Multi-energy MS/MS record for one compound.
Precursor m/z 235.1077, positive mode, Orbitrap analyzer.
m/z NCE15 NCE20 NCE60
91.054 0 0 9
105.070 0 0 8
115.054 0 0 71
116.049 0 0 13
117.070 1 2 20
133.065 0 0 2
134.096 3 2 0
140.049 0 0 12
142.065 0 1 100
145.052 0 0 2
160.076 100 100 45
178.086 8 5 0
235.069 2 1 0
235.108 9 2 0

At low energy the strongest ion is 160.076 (C10H10NO+), but at high energy 142.065 (C10H8N+) outgrows it.
How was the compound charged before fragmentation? [M+H]+. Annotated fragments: 160.076 C10H10NO+, 142.065 C10H8N+, 140.049 C10H6N+, 117.070 C9H9+, 116.049 C8H6N+, 115.054 C9H7+. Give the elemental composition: C12H14N2O3. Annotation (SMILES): O=C(O)CNC(=O)N1CCc2ccccc2C1. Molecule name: 2-[(1,2,3,4-tetrahydroisoquinoline-2-carbonyl)amino]acetic acid.
